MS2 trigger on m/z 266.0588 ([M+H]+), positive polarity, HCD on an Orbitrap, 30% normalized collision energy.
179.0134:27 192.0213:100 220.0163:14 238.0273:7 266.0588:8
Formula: C13H12ClNO3
Smiles: CCOC(=O)COc1ccc(Cl)c2cccnc12
